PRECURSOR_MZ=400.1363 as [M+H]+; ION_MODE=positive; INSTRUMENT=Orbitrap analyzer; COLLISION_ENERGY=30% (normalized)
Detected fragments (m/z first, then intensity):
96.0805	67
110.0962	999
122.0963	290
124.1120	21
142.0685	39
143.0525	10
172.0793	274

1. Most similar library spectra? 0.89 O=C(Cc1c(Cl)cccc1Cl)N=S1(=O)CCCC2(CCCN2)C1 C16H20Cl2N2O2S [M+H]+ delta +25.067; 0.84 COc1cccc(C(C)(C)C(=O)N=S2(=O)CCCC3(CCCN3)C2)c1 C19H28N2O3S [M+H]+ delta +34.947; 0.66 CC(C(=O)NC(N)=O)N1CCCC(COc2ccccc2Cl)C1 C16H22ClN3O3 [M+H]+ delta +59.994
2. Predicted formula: C17H25N3O4S2
3. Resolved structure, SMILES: CCNS(=O)(=O)c1ccc(C(=O)N=S2(=O)CCCC3(CCCN3)C2)cc1
